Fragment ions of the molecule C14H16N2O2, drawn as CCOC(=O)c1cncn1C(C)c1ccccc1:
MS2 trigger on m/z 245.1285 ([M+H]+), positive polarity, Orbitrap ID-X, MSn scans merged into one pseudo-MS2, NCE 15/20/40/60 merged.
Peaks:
40.0182;8.6%|51.0229;3.5%|67.0289;11.4% = C3H3N2+|68.0129;16.6%|79.0542;6.6% = C6H7+|95.0239;76.7% = C4H3N2O+|103.0543;4.7% = C8H7+|105.0698;26.3% = C8H9+|113.0345;80.6% = C4H5N2O2+|141.0655;100.0% = C6H9N2O2+
